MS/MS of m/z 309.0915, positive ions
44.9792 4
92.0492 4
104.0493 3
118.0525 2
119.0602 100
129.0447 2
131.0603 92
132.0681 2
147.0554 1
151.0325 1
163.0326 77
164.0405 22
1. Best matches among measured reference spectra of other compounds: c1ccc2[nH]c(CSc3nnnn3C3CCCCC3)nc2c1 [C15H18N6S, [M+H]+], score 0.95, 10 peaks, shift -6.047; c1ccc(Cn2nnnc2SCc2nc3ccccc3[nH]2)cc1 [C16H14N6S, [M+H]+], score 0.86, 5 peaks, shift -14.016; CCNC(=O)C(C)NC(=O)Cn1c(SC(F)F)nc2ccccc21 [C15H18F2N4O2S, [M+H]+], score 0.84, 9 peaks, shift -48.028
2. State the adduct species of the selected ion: [M+H]+
3. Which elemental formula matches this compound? C15H12N6S
4. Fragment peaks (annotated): 164.0405 C8H8N2S+, 163.0326 C8H7N2S+, 131.0603 C8H7N2+, 119.0602 C7H7N2+, 44.9792 CHS+
5. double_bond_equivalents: 13
6. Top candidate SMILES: c1ccc(-n2nnnc2SCc2nc3ccccc3[nH]2)cc1
7. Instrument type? Orbitrap ID-X
8. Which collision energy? 60% (normalized)
